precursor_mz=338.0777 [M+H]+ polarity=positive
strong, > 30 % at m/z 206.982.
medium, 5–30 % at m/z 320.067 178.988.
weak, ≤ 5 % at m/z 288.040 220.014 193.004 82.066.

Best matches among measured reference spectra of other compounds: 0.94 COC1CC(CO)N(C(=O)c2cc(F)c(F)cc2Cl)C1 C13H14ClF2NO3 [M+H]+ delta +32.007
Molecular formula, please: C14H15ClF3NO3
Which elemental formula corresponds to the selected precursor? C14H16ClF3NO3+
Sum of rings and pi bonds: 6
What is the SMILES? COC1CC(CO)N(C(=O)c2cc(Cl)cc(C(F)(F)F)c2)C1
MS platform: Bruker timsTOF Pro 2
CE: 40 eV
